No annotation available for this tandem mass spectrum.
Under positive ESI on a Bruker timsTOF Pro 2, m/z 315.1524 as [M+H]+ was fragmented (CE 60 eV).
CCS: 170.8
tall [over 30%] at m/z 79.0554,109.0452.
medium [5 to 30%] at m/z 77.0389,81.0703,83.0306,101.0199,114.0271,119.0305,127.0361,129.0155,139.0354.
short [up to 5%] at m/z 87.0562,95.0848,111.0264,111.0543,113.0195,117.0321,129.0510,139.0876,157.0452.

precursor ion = C15H21F2N2O3+
fragments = 129.0155 C6H3F2O+, 127.0361 C7H5F2+, 109.0452 C7H6F+, 81.0703 C6H9+, 77.0389 C6H5+
diagnostic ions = 109.0452 = fluorobenzyl, 77.0389 = phenyl
formula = C15H20F2N2O3
rdbe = 6
smiles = O=C(NCCOc1ccc(F)cc1F)NCCC1(O)CCC1
name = 1-[2-(2,4-difluorophenoxy)ethyl]-3-[2-(1-hydroxycyclobutyl)ethyl]urea
